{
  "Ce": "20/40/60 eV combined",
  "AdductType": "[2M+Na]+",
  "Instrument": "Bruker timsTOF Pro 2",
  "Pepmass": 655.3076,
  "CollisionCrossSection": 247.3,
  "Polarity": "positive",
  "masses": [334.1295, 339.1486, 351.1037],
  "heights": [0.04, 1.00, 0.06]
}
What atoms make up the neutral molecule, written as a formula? C18H21FN2O2.
